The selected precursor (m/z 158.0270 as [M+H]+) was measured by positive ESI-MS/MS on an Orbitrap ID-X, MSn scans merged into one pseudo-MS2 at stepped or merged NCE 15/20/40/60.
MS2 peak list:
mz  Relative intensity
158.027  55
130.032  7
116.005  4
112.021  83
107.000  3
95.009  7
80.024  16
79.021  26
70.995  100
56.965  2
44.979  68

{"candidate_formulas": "C6H7NO2S (-0.2 ppm), C4HF2N5 (-1.8 ppm)", "formula": "C6H7NO2S", "fragments": "130.032 C5H8NOS+; 112.021 C5H6NS+", "rdbe": "4", "groups": "carboxylic acid, thiazole", "smiles": "n1c(CC(=O)O)csc1C"}
